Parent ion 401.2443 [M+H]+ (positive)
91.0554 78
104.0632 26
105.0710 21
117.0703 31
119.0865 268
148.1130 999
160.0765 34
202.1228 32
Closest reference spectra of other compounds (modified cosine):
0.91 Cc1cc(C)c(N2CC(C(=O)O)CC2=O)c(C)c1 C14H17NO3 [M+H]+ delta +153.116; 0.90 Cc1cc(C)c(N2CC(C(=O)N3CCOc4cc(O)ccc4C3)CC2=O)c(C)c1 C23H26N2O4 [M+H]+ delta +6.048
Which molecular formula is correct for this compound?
C23H32N2O4
Give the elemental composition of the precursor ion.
C23H33N2O4+
MS2 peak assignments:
202.1228 C13H16NO+; 160.0765 C10H10NO+; 148.1130 C10H14N+; 119.0865 C9H11+; 91.0554 C7H7+
From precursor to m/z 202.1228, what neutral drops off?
C10H17NO3
Canonical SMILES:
Cc1cc(C)c(N2CC(C(=O)N3CCOCC4(CCOCC4)C3)CC2=O)c(C)c1
Instrument:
Bruker timsTOF Pro 2
Energy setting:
60 eV
Collision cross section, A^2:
200.6
